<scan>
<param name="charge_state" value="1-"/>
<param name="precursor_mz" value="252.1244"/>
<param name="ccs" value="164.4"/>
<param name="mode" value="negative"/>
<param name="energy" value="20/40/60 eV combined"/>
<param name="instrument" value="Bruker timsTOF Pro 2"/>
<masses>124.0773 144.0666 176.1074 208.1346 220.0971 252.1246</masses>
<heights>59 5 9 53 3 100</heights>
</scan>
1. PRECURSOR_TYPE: [M-H]-
2. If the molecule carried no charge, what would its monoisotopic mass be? 253.1314
3. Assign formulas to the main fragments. 208.1346 C12H18NO2-; 176.1074 C11H14NO-; 124.0773 C7H10NO-
4. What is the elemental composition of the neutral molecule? C13H19NO4
5. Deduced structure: C1CC(OC)(C(=O)O)CN1C(=O)C1CC2CC2C1
